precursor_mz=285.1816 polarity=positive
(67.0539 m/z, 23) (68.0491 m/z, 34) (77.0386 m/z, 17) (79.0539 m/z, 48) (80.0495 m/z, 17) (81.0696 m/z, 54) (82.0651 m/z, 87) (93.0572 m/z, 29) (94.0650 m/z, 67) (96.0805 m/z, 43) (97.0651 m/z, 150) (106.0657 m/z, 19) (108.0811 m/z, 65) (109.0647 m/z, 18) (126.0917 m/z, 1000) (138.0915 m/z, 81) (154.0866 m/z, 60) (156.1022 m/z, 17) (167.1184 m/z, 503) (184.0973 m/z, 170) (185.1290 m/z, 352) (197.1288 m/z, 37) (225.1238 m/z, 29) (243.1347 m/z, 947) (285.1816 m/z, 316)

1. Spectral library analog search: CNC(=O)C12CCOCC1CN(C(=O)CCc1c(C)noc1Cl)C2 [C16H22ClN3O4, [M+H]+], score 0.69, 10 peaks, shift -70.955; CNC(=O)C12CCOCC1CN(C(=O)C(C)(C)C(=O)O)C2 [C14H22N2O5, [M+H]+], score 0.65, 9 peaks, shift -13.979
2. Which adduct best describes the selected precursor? [M+H]+
3. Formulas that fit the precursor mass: C14H24N2O4 (+2.5 ppm), C17H23F3 (-3.0 ppm), C14H25ClN4 (-8.6 ppm); 13 CHNOPSFCl formulas within 10 ppm
4. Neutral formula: C14H24N2O4
5. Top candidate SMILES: CNC(=O)C12CCOCC1CN(C(=O)COC(C)C)C2
6. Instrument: Bruker timsTOF Pro 2
7. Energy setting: stepped 20/40/60 eV
8. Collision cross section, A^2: 167.6
